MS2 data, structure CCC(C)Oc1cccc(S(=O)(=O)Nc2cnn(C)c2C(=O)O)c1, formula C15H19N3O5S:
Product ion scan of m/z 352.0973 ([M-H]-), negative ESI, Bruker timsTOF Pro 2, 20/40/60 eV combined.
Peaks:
strong (>30%): 308.1084 [C14H18N3O3S-]
medium (5-30%): 250.0298 [C10H8N3O3S-] 352.0979 [C15H18N3O5S-] 92.0275 251.0371 213.0598 [C10H13O3S-] 156.9966 [C6H5O3S-]
weak (<5%): 118.0293 155.9883 [C4H2N3O2S-] 134.0610 149.0967 [C10H13O-]
CCS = 173.2
